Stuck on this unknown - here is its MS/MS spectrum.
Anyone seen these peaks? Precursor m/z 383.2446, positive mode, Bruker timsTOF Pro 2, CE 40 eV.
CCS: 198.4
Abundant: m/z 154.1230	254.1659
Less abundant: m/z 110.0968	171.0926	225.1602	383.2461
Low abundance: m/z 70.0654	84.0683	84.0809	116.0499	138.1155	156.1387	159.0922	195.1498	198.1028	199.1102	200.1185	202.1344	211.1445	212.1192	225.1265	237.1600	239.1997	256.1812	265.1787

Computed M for [M+H]+: 383.2446 - 1.0073 = 382.2373
Within 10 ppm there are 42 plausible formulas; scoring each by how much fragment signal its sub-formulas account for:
C22H30N4O2 +1.2 ppm, 99%
C12H28F2N10O2 +2.2 ppm, 92%
C15H27FN10O +5.2 ppm, 94%
The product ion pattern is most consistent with C22H30N4O2 (mass error +1.2 ppm, RDBE 10).
Product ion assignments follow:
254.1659 C16H20N3+, loss of C6H11NO2
225.1602 C12H21N2O2+, loss of C10H10N2
171.0926 C11H11N2+, loss of C11H20N2O2
154.1230 C9H16NO+, loss of C13H15N3O
110.0968 C7H12N+, loss of C15H19N3O2
Everything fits N#Cc1ccc(CN2CCN(C3CCCN(C4CCOCC4)C3=O)CC2)cc1, a C22H30N4O2 molecule.
